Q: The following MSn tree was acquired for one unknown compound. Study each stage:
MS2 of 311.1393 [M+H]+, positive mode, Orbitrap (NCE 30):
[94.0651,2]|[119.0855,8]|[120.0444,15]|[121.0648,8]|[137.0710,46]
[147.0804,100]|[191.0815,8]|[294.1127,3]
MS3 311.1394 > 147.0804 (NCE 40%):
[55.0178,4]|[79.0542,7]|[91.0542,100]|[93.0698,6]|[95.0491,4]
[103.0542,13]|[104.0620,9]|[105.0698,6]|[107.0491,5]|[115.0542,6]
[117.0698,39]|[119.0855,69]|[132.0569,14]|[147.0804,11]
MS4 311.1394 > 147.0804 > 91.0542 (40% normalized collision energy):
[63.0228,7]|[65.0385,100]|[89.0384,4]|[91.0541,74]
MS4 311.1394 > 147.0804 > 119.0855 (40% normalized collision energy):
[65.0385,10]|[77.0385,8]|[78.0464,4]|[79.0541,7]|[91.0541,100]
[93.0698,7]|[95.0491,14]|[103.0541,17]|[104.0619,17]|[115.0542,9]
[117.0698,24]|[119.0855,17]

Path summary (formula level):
C18H19N2O3+ -(C8H8N2O2)-> C10H11O+ -(C3H4O)-> C7H7+
C18H19N2O3+ -(C8H8N2O2)-> C10H11O+ -(CO)-> C9H11+
Formula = C18H18N2O3
Smiles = Cc1ccc2c(c1)CCC(C(=O)Nc1ccc(C(N)=O)cc1)O2
